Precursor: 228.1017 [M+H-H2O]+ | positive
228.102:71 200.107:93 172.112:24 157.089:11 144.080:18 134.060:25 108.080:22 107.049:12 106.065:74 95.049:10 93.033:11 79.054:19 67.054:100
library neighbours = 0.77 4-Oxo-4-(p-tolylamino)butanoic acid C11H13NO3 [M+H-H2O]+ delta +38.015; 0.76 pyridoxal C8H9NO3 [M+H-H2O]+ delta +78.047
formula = C14H15NO3
fragments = 200.107 C13H14NO+, 106.065 C7H8N+, 67.054 C5H7+
groups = carboxylic acid; amide; benzene ring
smiles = Cc1ccc(NC(=O)C2CC=CC2)cc1C(=O)O
instrument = Orbitrap ID-X
collision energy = NCE 30
